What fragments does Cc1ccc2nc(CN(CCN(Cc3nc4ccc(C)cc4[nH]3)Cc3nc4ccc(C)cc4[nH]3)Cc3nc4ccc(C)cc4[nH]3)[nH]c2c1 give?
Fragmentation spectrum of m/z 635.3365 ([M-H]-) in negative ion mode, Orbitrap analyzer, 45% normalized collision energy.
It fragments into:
	160.0879: 2.8 (C9H10N3-)
	203.1297: 39.8
	347.1973: 100.0 (C20H23N6-)
	491.2661: 9.5 (C29H31N8-)
